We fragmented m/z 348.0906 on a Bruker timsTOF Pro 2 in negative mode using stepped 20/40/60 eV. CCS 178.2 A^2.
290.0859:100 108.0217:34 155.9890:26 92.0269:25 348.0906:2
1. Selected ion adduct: [M-H]-
2. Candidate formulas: C11H20N5O4PS (+1.5 ppm), C17H19NO5S (-1.5 ppm), C11H22Cl2FN3O4 (+2.1 ppm), C19H21Cl2NO (-6.1 ppm); 85 CHNOPSFCl formulas within 10 ppm
3. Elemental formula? C17H19NO5S
4. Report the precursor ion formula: C17H18NO5S-
5. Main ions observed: 290.0859 C15H16NO3S-; 155.9890 C6H4O3S-; 92.0269 C6H4O-
6. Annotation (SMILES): Cc1ccc(C)c(N(C)S(=O)(=O)c2ccc(OCC(=O)O)cc2)c1
7. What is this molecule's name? 2-{4-[(2,5-dimethylphenyl)(methyl)sulfamoyl]phenoxy}acetic acid
